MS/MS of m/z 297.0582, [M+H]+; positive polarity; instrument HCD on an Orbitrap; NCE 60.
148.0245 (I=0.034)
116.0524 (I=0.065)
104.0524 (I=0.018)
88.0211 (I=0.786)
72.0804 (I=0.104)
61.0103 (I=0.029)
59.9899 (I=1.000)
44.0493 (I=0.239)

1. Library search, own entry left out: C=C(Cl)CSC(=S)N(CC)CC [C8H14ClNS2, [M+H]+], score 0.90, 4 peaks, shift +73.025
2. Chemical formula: C10H20N2S4
3. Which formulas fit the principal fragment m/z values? 88.0211 C3H6NS+; 72.0804 C4H10N+; 44.0493 C2H6N+
4. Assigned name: disulfiram
5. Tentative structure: CCN(CC)C(=S)SSC(=S)N(CC)CC
